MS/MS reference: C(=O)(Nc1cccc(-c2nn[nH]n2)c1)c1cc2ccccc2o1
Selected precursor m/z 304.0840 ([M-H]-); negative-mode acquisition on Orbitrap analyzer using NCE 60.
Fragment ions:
medium [5–30 %]: [95.025, 93.034, 204.057, 103.042, 114.034, 205.065, 218.060, 102.034, 144.045]
strong [> 30 %]: [41.998, 117.034, 142.029]
